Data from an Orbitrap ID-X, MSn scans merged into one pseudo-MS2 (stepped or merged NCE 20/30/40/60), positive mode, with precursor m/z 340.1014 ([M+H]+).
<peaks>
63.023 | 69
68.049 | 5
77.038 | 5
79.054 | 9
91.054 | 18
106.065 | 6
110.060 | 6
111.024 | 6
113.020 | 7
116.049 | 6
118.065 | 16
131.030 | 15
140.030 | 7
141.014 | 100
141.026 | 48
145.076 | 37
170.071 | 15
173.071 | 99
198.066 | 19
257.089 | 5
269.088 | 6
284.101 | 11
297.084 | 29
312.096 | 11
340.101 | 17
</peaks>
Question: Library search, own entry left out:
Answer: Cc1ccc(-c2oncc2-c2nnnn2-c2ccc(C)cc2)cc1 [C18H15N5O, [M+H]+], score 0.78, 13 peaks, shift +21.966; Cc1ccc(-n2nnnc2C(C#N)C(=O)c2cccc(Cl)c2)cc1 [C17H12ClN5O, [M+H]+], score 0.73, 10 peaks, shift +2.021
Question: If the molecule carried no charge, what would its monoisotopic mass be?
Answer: 339.0932
Question: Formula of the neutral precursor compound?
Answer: C17H11F2N5O
Question: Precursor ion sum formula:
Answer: C17H12F2N5O+
Question: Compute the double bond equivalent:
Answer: 14
Question: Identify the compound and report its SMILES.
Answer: Cc1ccc(-n2nnnc2-c2cnoc2-c2ccc(F)cc2F)cc1
